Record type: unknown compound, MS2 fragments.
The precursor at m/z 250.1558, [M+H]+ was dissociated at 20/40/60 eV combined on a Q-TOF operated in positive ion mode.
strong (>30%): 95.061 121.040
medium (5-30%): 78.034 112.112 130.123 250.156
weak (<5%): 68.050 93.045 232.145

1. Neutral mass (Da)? 249.1477
2. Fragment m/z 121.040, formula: C6H5N2O+
3. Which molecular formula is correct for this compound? C13H19N3O2
4. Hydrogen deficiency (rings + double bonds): 6
5. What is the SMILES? O=C(NCC1(O)CCCCC1)Nc1ccncc1
